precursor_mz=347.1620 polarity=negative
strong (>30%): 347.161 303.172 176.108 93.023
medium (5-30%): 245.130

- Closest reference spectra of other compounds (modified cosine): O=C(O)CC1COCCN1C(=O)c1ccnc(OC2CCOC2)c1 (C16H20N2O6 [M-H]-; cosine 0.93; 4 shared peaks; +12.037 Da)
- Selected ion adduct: [M-H]-
- Which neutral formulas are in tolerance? C19H28N2S2 (-0.3 ppm), C10H26ClFN6O4 (+1.3 ppm), C18H24N2O5 (+2.2 ppm); 54 CHNOPSFCl formulas within 10 ppm
- Proposed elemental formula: C18H24N2O5
- The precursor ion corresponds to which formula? C18H23N2O5-
- Which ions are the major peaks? 303.172 C17H23N2O3-; 245.130 C14H17N2O2-; 176.108 C11H14NO-; 93.023 C5H3NO-
- Neutral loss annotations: CO2 (carbon dioxide) to 303.172
- Library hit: 2-{4-[2-(cyclohexyloxy)pyridine-4-carbonyl]morpholin-3-yl}acetic acid
- What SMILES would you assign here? O=C(O)CC1COCCN1C(=O)c1ccnc(OC2CCCCC2)c1
- Instrument: Bruker timsTOF Pro 2
- Which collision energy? stepped 20/40/60 eV
- CCS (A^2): 183.1
